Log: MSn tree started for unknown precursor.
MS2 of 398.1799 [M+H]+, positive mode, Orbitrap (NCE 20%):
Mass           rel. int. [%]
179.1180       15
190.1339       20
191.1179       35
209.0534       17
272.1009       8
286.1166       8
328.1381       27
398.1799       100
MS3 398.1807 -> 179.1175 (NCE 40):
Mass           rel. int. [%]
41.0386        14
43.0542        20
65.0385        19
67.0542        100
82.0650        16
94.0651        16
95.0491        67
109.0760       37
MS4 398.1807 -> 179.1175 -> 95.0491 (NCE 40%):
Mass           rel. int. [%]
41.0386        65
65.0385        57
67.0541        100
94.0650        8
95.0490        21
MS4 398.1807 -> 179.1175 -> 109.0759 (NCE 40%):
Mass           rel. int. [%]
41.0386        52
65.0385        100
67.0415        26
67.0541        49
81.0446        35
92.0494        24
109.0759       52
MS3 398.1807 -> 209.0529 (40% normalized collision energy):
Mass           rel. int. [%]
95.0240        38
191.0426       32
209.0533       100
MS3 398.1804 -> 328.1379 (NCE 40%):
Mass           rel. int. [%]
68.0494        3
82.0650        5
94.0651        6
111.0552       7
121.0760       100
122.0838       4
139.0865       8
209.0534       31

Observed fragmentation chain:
C18H23F3N5O2+ -(C8H8F3N3O)-> C10H15N2O+ -(C4H6O)-> C6H9N2+
C18H23F3N5O2+ -(C4H6O)-> C14H17F3N5O+
Q: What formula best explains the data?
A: C18H22F3N5O2
Q: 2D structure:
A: CC(C)c1nnc(C23CCC2CCN3C(=O)c2ccn(CCC(F)(F)F)n2)o1
